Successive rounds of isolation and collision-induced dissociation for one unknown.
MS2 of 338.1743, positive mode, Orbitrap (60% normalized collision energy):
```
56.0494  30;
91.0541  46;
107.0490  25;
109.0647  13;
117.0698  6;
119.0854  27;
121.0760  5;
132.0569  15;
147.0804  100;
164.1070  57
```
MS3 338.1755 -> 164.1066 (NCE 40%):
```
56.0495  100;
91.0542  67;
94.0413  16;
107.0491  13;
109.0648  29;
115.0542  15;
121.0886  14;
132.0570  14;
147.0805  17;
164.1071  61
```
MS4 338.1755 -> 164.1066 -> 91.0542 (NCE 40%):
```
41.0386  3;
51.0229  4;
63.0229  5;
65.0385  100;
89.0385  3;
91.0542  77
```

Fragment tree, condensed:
C21H24NO3+ -(C11H10O2)-> C10H14NO+ -(C3H7NO)-> C7H7+
Ion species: [M+H]+. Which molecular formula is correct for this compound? C21H23NO3. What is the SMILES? COc1cccc(C2(NC(=O)C3CCCc4c(O)cccc43)CC2)c1.
